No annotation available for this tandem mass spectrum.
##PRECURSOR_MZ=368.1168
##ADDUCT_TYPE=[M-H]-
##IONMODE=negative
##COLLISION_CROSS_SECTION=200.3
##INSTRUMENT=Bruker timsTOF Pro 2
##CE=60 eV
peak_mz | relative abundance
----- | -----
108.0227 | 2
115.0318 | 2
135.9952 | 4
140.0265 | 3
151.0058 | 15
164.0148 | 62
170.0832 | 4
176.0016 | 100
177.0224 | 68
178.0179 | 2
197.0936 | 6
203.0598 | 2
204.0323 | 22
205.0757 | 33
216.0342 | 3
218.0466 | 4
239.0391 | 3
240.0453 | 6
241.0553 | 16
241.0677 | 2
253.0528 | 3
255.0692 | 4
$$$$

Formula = C20H20ClN3O2
Smiles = O=C(O)C1CCCN1Cc1nc2cc(Cl)ccc2n1Cc1ccccc1
Name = 1-[(1-benzyl-5-chloro-1H-1,3-benzodiazol-2-yl)methyl]pyrrolidine-2-carboxylic acid
